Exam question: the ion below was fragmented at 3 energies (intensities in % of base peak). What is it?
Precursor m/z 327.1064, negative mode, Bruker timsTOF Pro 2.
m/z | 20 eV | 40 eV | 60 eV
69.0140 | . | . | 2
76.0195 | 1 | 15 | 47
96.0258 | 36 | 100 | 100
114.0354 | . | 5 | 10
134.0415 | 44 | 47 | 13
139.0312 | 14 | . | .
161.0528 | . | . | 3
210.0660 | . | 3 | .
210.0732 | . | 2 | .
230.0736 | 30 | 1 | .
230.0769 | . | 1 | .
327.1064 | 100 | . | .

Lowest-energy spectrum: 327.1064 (C17H13F2N4O-) on top. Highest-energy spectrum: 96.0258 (C5H3FN-) on top.
1. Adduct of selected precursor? [M-H]-
2. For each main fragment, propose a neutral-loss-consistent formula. 230.0736 C12H9FN3O-, 139.0312 C6H4FN2O-, 96.0258 C5H3FN-, 76.0195 C5H2N-
3. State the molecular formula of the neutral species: C17H14F2N4O
4. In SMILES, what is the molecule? O=C(NCCc1ccn(-c2ccc(F)cc2)n1)c1cncc(F)c1
